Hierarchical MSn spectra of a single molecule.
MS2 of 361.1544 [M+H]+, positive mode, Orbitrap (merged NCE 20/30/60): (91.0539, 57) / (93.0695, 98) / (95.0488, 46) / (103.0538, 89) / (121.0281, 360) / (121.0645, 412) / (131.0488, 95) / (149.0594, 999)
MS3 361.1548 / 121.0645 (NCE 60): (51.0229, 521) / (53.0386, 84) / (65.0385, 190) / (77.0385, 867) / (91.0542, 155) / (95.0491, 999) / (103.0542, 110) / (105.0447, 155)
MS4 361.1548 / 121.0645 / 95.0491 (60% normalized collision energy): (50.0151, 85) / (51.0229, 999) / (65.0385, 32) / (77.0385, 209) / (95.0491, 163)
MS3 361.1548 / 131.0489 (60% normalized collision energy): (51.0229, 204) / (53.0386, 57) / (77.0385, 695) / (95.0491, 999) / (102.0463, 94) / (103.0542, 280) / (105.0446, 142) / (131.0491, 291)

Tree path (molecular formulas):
C22H21N2O3+, minus C14H12N2O2 gives C8H9O+, minus C2H2 gives C6H7O+
C22H21N2O3+, minus C13H14N2O2 gives C9H7O+
1. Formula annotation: C22H20N2O3
2. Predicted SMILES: CCOc1ccccc1C(=O)Nc1cccc(NC(=O)c2ccccc2)c1
